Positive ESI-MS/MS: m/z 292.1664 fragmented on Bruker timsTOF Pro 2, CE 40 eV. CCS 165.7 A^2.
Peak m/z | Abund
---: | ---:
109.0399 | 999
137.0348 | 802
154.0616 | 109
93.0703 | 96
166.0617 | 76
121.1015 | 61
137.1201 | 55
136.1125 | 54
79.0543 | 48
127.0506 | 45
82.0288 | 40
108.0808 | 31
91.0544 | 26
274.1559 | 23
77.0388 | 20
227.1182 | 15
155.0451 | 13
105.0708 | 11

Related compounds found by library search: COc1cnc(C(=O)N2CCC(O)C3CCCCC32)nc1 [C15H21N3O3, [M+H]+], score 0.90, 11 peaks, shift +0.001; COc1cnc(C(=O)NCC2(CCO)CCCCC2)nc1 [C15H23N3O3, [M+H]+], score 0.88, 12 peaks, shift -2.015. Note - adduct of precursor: [M+H]+. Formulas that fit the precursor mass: C15H21N3O3 (+2.9 ppm), C14H26ClNO3 (-3.4 ppm), C15H21F4N (-6.5 ppm), C10H21F4N3O2 (+7.3 ppm); 15 CHNOPSFCl formulas within 10 ppm. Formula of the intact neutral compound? C15H21N3O3. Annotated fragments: 154.0616 C6H8N3O2+, 137.0348 C6H5N2O2+, 109.0399 C5H5N2O+. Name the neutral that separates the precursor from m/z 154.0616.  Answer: C9H14O. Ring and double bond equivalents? 7. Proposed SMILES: COc1cnc(C(=O)N2CCC3(O)CCCCC3C2)nc1.
